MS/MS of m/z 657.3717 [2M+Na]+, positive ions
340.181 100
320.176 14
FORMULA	C15H25F2N3O2
PRECURSOR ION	C30H50F4N6NaO4+
RDBE	4
INSTRUMENT	Bruker timsTOF Pro 2
COLLISION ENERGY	60 eV
CCS	251.4
